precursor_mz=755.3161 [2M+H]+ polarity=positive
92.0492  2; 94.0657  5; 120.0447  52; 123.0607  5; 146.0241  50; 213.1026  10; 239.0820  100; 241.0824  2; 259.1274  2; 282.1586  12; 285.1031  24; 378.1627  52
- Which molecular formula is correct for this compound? C22H20FN3O2
- Any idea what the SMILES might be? O=C(Nc1ccccc1)Nc1ccc(C(=O)NCCc2cccc(F)c2)cc1
- Instrument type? Bruker timsTOF Pro 2
- Collision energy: 60 eV
- CCS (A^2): 276.7
